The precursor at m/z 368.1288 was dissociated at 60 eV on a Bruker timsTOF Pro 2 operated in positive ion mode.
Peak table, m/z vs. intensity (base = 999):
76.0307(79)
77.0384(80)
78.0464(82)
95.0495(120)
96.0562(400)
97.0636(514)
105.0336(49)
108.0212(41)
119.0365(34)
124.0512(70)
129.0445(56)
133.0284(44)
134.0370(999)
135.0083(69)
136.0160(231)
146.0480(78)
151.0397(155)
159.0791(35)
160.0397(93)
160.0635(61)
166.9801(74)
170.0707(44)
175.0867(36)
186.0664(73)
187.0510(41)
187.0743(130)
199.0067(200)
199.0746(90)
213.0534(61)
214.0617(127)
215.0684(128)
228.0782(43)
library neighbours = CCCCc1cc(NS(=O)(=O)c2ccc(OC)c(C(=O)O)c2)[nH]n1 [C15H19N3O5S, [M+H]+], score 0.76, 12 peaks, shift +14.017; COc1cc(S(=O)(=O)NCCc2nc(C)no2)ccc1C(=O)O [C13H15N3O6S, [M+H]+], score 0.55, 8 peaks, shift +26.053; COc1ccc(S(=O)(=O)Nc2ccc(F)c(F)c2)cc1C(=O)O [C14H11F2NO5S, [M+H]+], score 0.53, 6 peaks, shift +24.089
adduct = [M+H]+
formula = C16H21N3O5S
fragments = 199.0067 C8H7O4S+, 151.0397 C8H7O3+, 134.0370 C3H8N3OS+, 96.0562 C4H6N3+, 95.0495 C6H7O+
diagnostic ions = 105.0336 = benzoyl, 77.0384 = phenyl
name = 5-{[1-(butan-2-yl)-5-methyl-1H-pyrazol-3-yl]sulfamoyl}-2-methoxybenzoic acid
smiles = c1(OC)ccc(S(=O)(=O)Nc2cc(C)n(C(C)CC)n2)cc1C(=O)O
